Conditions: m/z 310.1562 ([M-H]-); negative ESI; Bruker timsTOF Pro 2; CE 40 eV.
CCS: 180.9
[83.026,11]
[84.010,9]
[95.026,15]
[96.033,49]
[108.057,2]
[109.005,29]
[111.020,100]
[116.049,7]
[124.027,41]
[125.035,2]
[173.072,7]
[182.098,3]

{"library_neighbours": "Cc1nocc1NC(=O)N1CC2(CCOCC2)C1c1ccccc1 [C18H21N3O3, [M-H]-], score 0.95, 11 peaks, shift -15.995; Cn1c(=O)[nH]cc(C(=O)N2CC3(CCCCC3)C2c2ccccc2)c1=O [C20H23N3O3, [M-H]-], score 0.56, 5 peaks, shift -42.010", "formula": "C18H21N3O2", "fragments": "124.027 C5H4N2O2-; 111.020 C4H3N2O2-; 96.033 C4H4N2O-", "groups": "urea; benzene ring", "smiles": "Cc1nocc1NC(=O)N1CC2(CCCC2)C1c1ccccc1"}
